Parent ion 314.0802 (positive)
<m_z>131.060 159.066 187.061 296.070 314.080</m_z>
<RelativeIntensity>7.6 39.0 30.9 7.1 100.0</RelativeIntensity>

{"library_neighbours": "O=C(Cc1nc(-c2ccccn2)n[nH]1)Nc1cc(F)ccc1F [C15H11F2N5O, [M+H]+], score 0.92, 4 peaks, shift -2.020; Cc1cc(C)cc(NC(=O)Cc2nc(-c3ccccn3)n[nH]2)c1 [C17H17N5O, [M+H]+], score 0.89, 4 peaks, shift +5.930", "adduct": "[M+H]+", "neutral_mass": "313.0730", "formula": "C15H12ClN5O", "smiles": "O=C(Cc1nc(-c2ccccn2)n[nH]1)Nc1ccc(Cl)cc1", "instrument": "Orbitrap ID-X", "collision_energy": "NCE 20%"}
